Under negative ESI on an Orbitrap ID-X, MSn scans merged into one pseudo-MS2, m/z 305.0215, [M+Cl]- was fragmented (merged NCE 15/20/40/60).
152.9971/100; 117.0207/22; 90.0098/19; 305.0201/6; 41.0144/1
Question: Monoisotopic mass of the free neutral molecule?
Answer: 270.0520
Question: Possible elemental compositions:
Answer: C7H14N2O7S (-0.3 ppm), C10H11ClN4O3 (+0.5 ppm), C11H6F4N4 (-2.8 ppm), C7H12ClFN4O4 (-3.7 ppm), C8H15FN2O3S2 (+4.8 ppm); 18 CHNOPSFCl formulas within 5 ppm
Question: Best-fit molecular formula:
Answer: C10H11ClN4O3
Question: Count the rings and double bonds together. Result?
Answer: 7
Question: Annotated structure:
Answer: C1(O)CC(n2cnc3c(Cl)ncnc32)OC1CO
